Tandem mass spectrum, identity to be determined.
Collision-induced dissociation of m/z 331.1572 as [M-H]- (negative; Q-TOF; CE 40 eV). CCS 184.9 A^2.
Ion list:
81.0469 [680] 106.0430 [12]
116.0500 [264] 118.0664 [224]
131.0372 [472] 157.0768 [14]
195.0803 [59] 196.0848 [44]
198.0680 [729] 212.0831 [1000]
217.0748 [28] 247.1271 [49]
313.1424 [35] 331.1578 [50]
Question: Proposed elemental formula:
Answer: C20H20N4O
Question: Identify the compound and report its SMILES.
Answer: c1c(C)n[nH]c1C(=O)Nc1ccccc1CN1CCc2ccccc21
